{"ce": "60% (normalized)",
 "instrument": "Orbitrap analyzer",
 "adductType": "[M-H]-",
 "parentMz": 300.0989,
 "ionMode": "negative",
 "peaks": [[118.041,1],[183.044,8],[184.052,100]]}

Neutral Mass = 301.1063
Candidate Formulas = C15H15N3O4 (-0.3 ppm), C10H16ClN7O2 (+2.6 ppm), C10H24ClN3OS2 (+4.1 ppm), C16H11N7 (-4.7 ppm); 18 CHNOPSFCl formulas within 5 ppm
Formula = C15H15N3O4
Precursor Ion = C15H14N3O4-
Smiles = COCCCn1c(C(=O)O)cc2c(=O)n3ccccc3nc21
